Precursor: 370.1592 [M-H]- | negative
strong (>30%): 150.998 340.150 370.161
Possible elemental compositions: C20H25N3O2S (-0.7 ppm), C12H27ClFN7OS (-1.5 ppm), C25H22FNO (-5.6 ppm), C18H24F3N3S (+5.9 ppm), C16H31Cl2NO4 (+9.3 ppm); 69 CHNOPSFCl formulas within 10 ppm
Q: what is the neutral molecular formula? C20H25N3O2S
Annotate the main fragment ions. 340.150 C19H22N3OS-; 150.998 C6H3N2OS-
Candidate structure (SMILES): CC(C)C1C(c2ccccc2)CCN1C(=O)Nc1nc2c(s1)COCC2
Assigned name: 3-phenyl-2-(propan-2-yl)-N-{4H,6H,7H-pyrano[4,3-d][1,3]thiazol-2-yl}pyrrolidine-1-carboxamide
Which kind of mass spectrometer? Bruker timsTOF Pro 2
Energy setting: 20 eV
Collision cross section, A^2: 198.8
